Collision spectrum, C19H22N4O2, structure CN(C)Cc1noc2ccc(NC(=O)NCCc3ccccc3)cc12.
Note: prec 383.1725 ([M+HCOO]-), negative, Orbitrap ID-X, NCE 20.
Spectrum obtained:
below 5%: 41.9980 [CNO-],190.0975 | 5-30%: 44.9976,132.0322 | above 30% of base peak: 279.1001,337.1657 [C19H21N4O2-]
